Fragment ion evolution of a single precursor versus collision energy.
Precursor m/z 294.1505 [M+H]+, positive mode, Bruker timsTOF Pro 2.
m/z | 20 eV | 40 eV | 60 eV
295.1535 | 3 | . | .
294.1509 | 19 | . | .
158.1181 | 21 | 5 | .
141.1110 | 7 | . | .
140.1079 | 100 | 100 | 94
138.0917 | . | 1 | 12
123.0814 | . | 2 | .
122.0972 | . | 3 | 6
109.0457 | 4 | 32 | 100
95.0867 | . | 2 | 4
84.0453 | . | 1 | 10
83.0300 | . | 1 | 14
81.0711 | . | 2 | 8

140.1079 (C8H14NO+) is most intense at low collision energy but is overtaken by 109.0457 (C7H6F+) at high collision energy.
Composition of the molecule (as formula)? C16H20FNO3
Give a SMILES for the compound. C1CCCN(C(=O)Cc2ccc(F)cc2)C1CCC(=O)O
